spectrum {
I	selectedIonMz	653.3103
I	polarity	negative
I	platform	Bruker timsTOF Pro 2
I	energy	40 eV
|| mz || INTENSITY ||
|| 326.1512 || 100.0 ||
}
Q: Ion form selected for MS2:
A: [2M-H]-
Q: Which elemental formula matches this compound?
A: C18H21N3O3
